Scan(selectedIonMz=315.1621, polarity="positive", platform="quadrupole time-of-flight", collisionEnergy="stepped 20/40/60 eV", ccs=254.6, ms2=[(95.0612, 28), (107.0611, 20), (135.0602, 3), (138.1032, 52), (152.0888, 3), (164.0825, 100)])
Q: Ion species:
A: [M+H]+
Q: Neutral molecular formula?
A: C17H19FN4O
Q: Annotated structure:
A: CN(CCc1cnccn1)C(=O)NC1CC1c1ccc(F)cc1
